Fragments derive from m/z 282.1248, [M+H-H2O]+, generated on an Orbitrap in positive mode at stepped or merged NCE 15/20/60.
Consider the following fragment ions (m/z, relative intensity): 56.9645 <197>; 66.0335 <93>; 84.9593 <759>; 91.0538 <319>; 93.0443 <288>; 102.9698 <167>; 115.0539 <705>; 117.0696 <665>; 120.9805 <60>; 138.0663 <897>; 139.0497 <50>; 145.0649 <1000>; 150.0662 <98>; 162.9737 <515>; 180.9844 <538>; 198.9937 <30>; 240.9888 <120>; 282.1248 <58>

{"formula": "C16H17N3O3", "smiles": "Cc1cc(C(=O)NCC(Cc2ccccc2)C(=O)O)ncn1"}
